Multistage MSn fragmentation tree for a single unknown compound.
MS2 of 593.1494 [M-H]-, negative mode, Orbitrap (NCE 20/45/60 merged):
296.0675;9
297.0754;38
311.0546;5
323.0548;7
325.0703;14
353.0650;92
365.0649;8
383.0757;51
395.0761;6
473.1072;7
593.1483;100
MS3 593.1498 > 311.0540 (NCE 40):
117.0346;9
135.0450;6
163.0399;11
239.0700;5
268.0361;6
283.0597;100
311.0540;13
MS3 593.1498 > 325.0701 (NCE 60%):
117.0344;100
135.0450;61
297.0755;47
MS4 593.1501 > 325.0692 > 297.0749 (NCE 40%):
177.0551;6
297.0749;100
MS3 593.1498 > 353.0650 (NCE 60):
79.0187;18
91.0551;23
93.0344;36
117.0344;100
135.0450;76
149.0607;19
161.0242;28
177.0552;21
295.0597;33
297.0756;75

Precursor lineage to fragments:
C27H29O15- -(C10H18O9)-> C17H11O6-
C27H29O15- -(C9H16O9)-> C18H13O6- -(CO)-> C17H13O5-
C27H29O15- -(C8H16O8)-> C19H13O7-
Q: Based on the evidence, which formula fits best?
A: C27H30O15
Q: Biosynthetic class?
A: Shikimates and Phenylpropanoids; Flavonoids
Q: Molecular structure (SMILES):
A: O=c1cc(-c2ccc(O)cc2)oc2c(C3OC(CO)C(O)C(O)C3O)c(O)c(C3OC(CO)C(O)C(O)C3O)c(O)c12
Q: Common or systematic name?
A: Vicenin 2
